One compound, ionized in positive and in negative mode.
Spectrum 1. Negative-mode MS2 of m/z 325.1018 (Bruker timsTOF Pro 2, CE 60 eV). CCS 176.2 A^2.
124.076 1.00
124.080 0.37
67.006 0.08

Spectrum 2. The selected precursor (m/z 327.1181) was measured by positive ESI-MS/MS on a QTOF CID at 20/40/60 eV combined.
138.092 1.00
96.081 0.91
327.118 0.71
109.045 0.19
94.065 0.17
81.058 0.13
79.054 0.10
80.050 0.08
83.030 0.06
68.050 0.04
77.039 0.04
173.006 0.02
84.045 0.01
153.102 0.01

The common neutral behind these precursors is 326.1091 from 325.1018 as [M-H]-; 326.1108 from 327.1181 as [M+H]+.
- Neutral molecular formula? C15H19FN2O3S
- Major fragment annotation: from the [M-H]- precursor, 124.076 C7H10NO-, 67.006 C3HNO-
- Can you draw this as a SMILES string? Cc1cc(S(=O)(=O)NCc2ncc(C(C)(C)C)o2)ccc1F
